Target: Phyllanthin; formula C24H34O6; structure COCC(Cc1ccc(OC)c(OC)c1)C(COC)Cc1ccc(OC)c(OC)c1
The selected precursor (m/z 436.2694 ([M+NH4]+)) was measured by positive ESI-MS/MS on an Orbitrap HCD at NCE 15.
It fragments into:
s, 30-100%: 355.1902
m, 5-30%: 151.0754,340.1670,387.2167
w, 0-5%: 147.0804,165.0911,177.0912,323.1643
